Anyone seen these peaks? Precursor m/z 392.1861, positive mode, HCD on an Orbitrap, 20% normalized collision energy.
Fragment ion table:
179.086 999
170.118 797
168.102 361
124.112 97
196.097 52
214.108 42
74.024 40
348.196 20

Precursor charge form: [M+H]+. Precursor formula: C24H26NO4+. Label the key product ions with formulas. 179.086 C14H11+; 170.118 C9H16NO2+; 168.102 C9H14NO2+. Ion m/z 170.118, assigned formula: C9H16NO2+. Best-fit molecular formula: C24H25NO4. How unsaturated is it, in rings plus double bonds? 13. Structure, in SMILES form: c12ccccc1C(COC(=O)N1C(C(=O)O)CC3CCCCC31)c1ccccc1-2.
